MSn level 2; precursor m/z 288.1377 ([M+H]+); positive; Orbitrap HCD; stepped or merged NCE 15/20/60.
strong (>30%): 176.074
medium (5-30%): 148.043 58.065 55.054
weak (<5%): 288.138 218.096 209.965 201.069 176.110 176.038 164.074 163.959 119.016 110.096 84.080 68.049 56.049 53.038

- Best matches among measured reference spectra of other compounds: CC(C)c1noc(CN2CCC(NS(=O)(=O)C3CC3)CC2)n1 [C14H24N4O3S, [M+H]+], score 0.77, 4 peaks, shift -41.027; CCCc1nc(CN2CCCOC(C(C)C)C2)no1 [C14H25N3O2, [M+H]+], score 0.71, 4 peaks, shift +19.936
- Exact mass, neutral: 287.1304
- What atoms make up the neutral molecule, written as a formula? C12H21N3O3S
- Precursor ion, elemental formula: C12H22N3O3S+
- Propose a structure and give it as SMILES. CCCc1nc(CN(CC)C2CCS(=O)(=O)C2)no1
